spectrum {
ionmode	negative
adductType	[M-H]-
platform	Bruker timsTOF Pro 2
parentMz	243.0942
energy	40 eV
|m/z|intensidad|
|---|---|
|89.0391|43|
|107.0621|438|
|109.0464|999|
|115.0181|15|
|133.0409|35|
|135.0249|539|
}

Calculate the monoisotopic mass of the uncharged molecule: 244.1012
Any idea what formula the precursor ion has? C14H12FN2O-
Major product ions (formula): 135.0249 C8H4FO-, 109.0464 C7H6F-, 89.0391 C7H5-
What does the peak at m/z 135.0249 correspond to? C8H4FO-
Proposed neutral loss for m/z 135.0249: C6H8N2
Elemental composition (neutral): C14H13FN2O
Unsaturation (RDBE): 9
Which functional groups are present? amide, benzene ring, pyridine, aryl fluoride
Putative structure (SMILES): Cc1ncccc1NC(=O)Cc1ccc(F)cc1
